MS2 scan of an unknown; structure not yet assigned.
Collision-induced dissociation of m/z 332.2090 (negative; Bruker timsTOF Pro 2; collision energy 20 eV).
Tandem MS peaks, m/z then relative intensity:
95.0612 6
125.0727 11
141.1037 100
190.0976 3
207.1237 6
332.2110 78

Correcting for [M-H]-, the parent compound comes out at 332.2090 + 1.0073 = 333.2163 Da.
Within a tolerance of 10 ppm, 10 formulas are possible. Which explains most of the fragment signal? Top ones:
C17H27N5O2 -0.6 ppm, 100%
C14H28FN5O3 -4.0 ppm, 93%
C15H32N3O3P -5.6 ppm, 93%
C16H32ClN3O2 -6.1 ppm, 93%
The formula C17H27N5O2 best accounts for the observed fragments, at -0.6 ppm and RDBE 7.
Main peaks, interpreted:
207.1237 C10H15N4O-, loss of C7H11NO
141.1037 C7H13N2O-, loss of C10H13N3O
125.0727 C6H9N2O-, loss of C11H17N3O
95.0612 C5H7N2-, loss of C12H19N3O2
Substructures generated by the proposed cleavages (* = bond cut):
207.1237 *NC1CCC(=O)N(C)C1c1ccnn1C
141.1037 *NC(=O)NC1CCCCC1
125.0727 *NC1CCC(=O)N(C)C1*
95.0612 *C(*)c1ccnn1C
The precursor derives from 1-cyclohexyl-3-[(2R,3R)-1-methyl-2-(1-methyl-1H-pyrazol-5-yl)-6-oxopiperidin-3-yl]urea (C17H27N5O2), SMILES CN1C(=O)CCC(NC(=O)NC2CCCCC2)C1c1ccnn1C.
